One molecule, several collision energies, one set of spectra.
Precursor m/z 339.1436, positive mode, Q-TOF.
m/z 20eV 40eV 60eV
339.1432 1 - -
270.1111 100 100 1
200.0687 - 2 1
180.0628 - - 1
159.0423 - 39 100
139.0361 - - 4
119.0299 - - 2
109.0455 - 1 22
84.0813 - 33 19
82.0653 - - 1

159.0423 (C8H6F3+) becomes the base peak at high energy, while 270.1111 (C14H15F3NO+) holds that role at low energy.
Which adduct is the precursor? [M+H]+. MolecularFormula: C16H17F3N4O. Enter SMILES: O=C(Cc1ccccc1C(F)(F)F)N1CCCC1Cn1ccnn1.
